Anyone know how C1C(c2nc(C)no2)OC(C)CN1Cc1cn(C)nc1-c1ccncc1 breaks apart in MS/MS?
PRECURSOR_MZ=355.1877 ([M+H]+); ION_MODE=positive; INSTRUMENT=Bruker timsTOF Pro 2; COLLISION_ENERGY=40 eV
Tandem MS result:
MZ,norm. int.
104.0504,3.0
131.0615,6.5
143.0671,3.1
144.0726,2.5
145.0770,4.2
155.0609,3.2
156.0691,2.5
157.0646,9.2
171.0800,3.7
172.0876,100.0
Collision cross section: 185.3
